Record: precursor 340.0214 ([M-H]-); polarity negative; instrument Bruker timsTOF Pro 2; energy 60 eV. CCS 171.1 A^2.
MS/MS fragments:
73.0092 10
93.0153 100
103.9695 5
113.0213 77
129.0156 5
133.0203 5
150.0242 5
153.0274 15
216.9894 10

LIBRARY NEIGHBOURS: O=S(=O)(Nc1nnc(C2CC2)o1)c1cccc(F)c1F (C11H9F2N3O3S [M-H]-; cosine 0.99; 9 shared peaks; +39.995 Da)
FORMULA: C13H9F2N3O4S
FRAGMENTS: 113.0213 C6H3F2-
GROUPS: sulfonamide, benzene ring, furan, aryl fluoride
NAME: 2,5-difluoro-N-[5-(2-methylfuran-3-yl)-1,3,4-oxadiazol-2-yl]benzene-1-sulfonamide
SMILES: Cc1occc1-c1nnc(NS(=O)(=O)c2cc(F)ccc2F)o1
